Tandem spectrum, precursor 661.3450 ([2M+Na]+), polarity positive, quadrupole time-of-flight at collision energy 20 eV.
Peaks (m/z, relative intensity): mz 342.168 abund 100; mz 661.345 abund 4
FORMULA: C18H25NO4
FRAGMENTS: 342.168 C18H25NNaO4+
